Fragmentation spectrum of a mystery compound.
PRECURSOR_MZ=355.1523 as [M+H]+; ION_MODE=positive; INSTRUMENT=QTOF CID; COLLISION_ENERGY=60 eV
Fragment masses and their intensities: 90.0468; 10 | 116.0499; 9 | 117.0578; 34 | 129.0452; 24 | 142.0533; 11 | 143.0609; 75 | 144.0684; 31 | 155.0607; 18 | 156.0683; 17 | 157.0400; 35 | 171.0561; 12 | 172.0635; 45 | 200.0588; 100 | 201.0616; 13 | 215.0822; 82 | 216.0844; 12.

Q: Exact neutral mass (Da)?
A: 354.1440
Q: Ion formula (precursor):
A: C17H19N6O3+
Q: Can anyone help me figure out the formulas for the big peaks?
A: 215.0822 C12H11N2O2+, 156.0683 C10H8N2+, 155.0607 C10H7N2+, 144.0684 C9H8N2+, 143.0609 C9H7N2+
Q: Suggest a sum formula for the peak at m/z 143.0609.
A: C9H7N2+
Q: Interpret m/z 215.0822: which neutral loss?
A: C5H8N4O
Q: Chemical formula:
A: C17H18N6O3
Q: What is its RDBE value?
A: 12
Q: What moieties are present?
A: amide; methoxy; benzene ring; pyrazole
Q: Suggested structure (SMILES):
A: n1c(C(=O)NCC(=O)Nc2cn[nH]c2)ccn1-c1cc(C)ccc1OC
